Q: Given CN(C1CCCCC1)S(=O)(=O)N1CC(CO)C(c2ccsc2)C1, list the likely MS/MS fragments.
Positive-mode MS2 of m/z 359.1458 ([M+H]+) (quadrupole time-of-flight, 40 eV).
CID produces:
184.0794 : 14, 182.0648 : 5, 166.0690 : 22, 164.0538 : 23, 149.0412 : 30, 137.0427 : 43, 135.0262 : 10, 134.0198 : 4, 123.0266 : 100, 115.0551 : 15, 112.1128 : 5, 97.0110 : 29, 83.0862 : 10, 81.0708 : 9
Ion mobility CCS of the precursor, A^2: 182.2
